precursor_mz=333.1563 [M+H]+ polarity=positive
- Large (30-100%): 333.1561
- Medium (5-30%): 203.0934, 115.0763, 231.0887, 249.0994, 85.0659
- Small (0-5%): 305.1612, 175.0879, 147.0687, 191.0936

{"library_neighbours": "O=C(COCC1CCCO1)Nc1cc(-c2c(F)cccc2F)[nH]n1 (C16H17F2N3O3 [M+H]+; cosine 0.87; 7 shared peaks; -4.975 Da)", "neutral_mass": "332.1485", "formula": "C16H20N4O4", "neutral_losses": "CO (carbon monoxide) to 305.1612", "smiles": "COc1cccc(-n2cc(NC(=O)COCC3CCCO3)nn2)c1", "name": "N-[1-(3-methoxyphenyl)-1H-1,2,3-triazol-4-yl]-2-[(oxolan-2-yl)methoxy]acetamide", "instrument": "Bruker timsTOF Pro 2", "collision_energy": "20 eV", "ccs": "179.7"}
